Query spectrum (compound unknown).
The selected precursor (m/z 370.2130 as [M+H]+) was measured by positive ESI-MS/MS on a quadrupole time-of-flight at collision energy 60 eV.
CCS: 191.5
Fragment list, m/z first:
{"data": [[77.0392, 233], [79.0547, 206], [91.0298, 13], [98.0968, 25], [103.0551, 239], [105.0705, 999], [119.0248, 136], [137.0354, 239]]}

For [M+H]+ the neutral molecule weighs 370.2130 - 1.0073 = 369.2057.
10 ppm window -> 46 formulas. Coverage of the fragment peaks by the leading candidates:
C21H27N3O3 +1.3 ppm, 100%
C18H28FN3O4 -1.8 ppm, 100%
C15H28N7O2P +4.1 ppm, 100%
Result: C21H27N3O3 (+1.3 ppm, RDBE 10). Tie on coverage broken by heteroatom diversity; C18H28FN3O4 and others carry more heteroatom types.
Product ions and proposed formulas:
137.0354 C6H5N2O2+, loss of C15H23NO
105.0705 C8H9+, loss of C13H19N3O3
103.0551 C8H7+, loss of C13H21N3O3
79.0547 C6H7+, loss of C15H21N3O3
77.0392 C6H5+, loss of C15H23N3O3; phenyl
Fragments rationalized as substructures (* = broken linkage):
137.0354 *Oc1ccc(NC(*)=O)cn1
105.0705 *CCc1ccccc1
103.0551 *CCc1ccccc1
79.0547 *c1ccccc1
The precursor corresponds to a C21H27N3O3 species with structure COCC1CCCN(C(=O)Nc2ccc(OCCc3ccccc3)nc2)C1.
